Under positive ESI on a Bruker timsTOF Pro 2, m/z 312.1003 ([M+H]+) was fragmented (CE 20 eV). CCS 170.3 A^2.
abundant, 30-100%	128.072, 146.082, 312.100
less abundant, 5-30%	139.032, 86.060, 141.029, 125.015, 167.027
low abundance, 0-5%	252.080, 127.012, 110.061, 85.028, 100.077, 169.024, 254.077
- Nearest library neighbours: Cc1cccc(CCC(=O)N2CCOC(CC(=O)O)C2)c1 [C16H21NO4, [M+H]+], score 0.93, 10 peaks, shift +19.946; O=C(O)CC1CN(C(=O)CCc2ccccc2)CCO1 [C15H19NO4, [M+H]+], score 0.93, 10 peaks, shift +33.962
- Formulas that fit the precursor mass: C16H13F4NO (-1.0 ppm), C15H18ClNO4 (+1.9 ppm), C12H20F2NO2PS (+3.2 ppm), C11H16F3N3O2S (+4.8 ppm), C11H22NO5PS (-8.4 ppm); 50 CHNOPSFCl formulas within 10 ppm
- Based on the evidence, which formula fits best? C15H18ClNO4
- What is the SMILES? O=C(O)CC1CN(C(=O)CCc2ccc(Cl)cc2)CCO1
